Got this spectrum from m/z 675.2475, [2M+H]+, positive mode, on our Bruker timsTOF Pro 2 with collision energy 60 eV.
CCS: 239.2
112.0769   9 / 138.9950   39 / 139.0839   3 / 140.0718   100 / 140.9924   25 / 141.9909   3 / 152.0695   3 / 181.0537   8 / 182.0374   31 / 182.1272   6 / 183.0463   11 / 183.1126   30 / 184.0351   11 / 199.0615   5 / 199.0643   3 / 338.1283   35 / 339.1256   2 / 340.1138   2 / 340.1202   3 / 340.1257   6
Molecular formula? C16H20ClN3O3
Peak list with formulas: 183.1126 C9H15N2O2+, 182.0374 C9H9ClNO+, 140.0718 C7H10NO2+, 138.9950 C7H4ClO+, 112.0769 C6H10NO+
Which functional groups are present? amide; lactam; benzene ring; aryl chloride
Canonical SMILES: CN1CCC(C(=O)NCCNC(=O)c2ccccc2Cl)CC1=O
Title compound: 2-chloro-N-{2-[(1-methyl-2-oxopiperidin-4-yl)formamido]ethyl}benzamide
